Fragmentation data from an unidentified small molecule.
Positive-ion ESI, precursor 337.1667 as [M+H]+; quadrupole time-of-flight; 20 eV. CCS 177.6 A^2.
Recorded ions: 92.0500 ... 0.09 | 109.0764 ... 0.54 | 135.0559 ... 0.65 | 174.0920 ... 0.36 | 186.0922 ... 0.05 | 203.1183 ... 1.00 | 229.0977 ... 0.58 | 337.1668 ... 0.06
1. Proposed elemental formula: C19H20N4O2
2. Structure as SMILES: Cc1ccc(-c2nc(CCNC(=O)NCc3ccccn3)co2)cc1
